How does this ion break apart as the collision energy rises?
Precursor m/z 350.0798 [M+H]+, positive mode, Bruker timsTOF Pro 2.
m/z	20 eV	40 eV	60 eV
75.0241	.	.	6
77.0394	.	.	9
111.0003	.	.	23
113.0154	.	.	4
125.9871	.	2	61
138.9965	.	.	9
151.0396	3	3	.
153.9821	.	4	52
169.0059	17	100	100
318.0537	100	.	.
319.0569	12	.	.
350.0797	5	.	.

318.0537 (C16H13ClNO4+) rules the low-energy spectrum, and 169.0059 (C8H6ClO2+) rules the high-energy one.
FORMULA	C17H16ClNO5
SMILES	COC(=O)c1ccc(NC(=O)c2c(Cl)cccc2OC)cc1OC
